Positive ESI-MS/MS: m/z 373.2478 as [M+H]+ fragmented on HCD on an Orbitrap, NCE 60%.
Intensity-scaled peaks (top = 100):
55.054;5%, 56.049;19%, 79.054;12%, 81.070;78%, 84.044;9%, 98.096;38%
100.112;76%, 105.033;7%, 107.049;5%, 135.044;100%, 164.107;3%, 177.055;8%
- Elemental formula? C22H32N2O3
- Annotation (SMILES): CC1CCN(C2CCC(NC(=O)CC3COc4ccccc4O3)CC2)CC1
